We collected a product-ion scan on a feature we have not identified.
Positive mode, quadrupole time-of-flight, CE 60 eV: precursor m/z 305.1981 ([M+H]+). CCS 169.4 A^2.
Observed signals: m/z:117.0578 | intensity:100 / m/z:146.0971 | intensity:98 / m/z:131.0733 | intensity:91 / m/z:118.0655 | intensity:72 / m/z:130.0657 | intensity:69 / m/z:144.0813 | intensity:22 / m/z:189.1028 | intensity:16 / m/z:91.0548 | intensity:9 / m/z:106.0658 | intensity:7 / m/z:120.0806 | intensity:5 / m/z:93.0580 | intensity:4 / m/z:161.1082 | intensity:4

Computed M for [M+H]+: 305.1981 - 1.0073 = 304.1908
Candidate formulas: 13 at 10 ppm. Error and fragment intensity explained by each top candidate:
C16H24N4O2 +3.0 ppm, 99%
C9H21FN10O +8.0 ppm, 72%
C11H22F2N8 -9.0 ppm, 44%
The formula C16H24N4O2 best accounts for the observed fragments, at +3.0 ppm and RDBE 7.
So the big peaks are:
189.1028 C11H13N2O+, loss of C5H12N2O
146.0971 C10H12N+, loss of C6H13N3O2
144.0813 C10H10N+, loss of C6H15N3O2
131.0733 C9H9N+, loss of C7H16N3O2
130.0657 C9H8N+, loss of C7H17N3O2
118.0655 C8H8N+, loss of C8H17N3O2
117.0578 C8H7N+, loss of C8H18N3O2
This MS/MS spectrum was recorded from CC(C)NC(=O)CNC(=O)N1CCC(c2ccccn2)CC1, which has the formula C16H24N4O2.
